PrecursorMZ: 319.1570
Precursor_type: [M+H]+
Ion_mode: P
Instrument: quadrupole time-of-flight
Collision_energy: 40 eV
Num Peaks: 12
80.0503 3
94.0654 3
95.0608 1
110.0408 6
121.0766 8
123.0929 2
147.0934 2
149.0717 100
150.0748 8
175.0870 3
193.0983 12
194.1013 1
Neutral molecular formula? C16H19FN4O2
Structural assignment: CC1Cc2c(nn(C)c2C(=O)NCc2ncccc2F)C(C)O1
Compound: rac-(5R,7S)-N-[(3-fluoropyridin-2-yl)methyl]-2,5,7-trimethyl-2H,4H,5H,7H-pyrano[3,4-c]pyrazole-3-carboxamide
